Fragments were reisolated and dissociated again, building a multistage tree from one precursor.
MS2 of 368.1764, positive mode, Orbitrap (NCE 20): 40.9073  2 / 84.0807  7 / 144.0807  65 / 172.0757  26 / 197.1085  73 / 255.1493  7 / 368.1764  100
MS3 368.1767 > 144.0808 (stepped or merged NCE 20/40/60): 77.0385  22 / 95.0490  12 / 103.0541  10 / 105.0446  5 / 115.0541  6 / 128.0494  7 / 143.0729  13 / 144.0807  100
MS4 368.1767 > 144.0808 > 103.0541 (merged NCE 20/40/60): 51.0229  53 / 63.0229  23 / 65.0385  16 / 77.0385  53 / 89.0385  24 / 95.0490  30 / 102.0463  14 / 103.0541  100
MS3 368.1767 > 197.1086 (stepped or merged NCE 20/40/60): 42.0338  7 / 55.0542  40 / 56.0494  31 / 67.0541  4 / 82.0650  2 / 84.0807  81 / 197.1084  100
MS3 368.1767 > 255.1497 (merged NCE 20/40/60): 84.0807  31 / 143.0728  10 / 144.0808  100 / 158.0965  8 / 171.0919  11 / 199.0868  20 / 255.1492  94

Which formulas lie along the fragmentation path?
C21H23FN3O2+ -(C11H13FN2O2)-> C10H10N+ -(C2H3N)-> C8H7+
C21H23FN3O2+ -(C11H9NO)-> C10H14FN2O+
C21H23FN3O2+ -(C5H4FNO)-> C16H19N2O+
Adduct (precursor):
[M+H]+
State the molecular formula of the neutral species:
C21H22FN3O2
Resolved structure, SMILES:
Cn1cc(CC(=O)N2CCC(COc3ccc(F)cn3)C2)c2ccccc21
